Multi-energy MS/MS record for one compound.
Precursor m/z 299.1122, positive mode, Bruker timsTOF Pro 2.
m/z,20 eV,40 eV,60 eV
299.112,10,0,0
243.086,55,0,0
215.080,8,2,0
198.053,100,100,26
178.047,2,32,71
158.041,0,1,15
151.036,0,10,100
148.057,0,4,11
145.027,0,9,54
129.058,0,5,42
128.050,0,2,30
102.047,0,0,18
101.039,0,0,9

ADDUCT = [M+H]+
FORMULA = C13H13F3N4O
SMILES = c1(CNC(=O)CC)cn(-c2cccc(C(F)(F)F)c2)nn1
